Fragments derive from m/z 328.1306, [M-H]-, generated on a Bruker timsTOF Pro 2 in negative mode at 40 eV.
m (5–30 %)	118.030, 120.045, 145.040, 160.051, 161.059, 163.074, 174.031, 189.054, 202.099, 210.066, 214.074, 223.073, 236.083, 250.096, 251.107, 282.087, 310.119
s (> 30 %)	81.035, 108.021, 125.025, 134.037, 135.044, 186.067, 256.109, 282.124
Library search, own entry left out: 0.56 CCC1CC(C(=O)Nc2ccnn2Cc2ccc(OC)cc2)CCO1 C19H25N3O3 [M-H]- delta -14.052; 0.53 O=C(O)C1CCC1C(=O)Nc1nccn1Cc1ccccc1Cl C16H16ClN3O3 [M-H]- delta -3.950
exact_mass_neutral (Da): 329.1376
Neutral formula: C17H19N3O4
What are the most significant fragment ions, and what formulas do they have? 282.124 C16H16N3O2-; 256.109 C14H14N3O2-; 186.067 C10H8N3O-; 174.031 C8H4N3O2-; 134.037 C6H4N3O-; 125.025 C6H5O3-; 108.021 C4H2N3O-; 81.035 C5H5O-
Calculate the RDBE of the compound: 10
Proposed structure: COc1ccc(Cn2nccc2NC(=O)C2CCC2C(=O)O)cc1
Any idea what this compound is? rac-(1R,2R)-2-({1-[(4-methoxyphenyl)methyl]-1H-pyrazol-5-yl}carbamoyl)cyclobutane-1-carboxylic acid
